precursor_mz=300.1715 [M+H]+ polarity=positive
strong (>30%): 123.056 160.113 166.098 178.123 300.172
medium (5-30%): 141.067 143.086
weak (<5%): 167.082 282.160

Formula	C17H21N3O2
Fragments	178.123 C11H16NO+; 166.098 C8H12N3O+; 160.113 C11H14N+; 143.086 C11H11+; 123.056 C6H7N2O+
Smiles	C(=O)(c1[nH]cnc1CC)N1CCOC(C)(c2ccccc2)C1
Instrument	Bruker timsTOF Pro 2
Collision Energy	20 eV
Ccs	169.5
